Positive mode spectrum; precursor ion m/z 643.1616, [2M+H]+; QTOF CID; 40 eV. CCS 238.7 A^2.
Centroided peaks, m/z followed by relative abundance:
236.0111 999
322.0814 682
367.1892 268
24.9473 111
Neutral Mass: 321.0768
Formula: C16H16ClNO4
Precursor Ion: C32H33Cl2N2O8+
Fragments: 236.0111 C11H7ClNO3+
Name: 6-chloro-N-[(2-hydroxycyclopentyl)methyl]-4-oxo-4H-chromene-2-carboxamide
Smiles: O=C(NCC1CCCC1O)c1cc(=O)c2cc(Cl)ccc2o1
